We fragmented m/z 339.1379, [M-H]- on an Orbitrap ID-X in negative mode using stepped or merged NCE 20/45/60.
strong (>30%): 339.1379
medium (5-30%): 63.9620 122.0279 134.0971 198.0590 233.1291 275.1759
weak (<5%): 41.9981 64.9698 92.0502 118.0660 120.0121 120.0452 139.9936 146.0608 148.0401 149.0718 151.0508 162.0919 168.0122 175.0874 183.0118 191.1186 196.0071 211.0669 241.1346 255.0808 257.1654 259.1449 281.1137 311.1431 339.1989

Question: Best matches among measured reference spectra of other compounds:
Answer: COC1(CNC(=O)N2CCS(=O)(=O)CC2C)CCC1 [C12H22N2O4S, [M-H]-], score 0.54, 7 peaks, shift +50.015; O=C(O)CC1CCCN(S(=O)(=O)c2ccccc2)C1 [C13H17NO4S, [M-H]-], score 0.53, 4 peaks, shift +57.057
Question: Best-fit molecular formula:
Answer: C16H24N2O4S
Question: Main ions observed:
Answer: 198.0590 C9H12NO2S-, 122.0279 C3H8NO2S-, 63.9620 O2S-
Question: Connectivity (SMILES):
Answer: CC(C)NS(=O)(=O)c1ccc(C(=O)N2CCC(C)C(O)C2)cc1
